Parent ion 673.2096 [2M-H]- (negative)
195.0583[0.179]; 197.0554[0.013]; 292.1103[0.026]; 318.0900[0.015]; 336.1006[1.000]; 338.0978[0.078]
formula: C17H20ClNO4
fragments: 336.1006 C17H19ClNO4-, 195.0583 C11H12ClO-
smiles: O=C(O)C1CC1C(=O)NCC1(c2cccc(Cl)c2)CCOCC1
instrument: Bruker timsTOF Pro 2
collision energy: 20/40/60 eV combined
ccs: 247.1
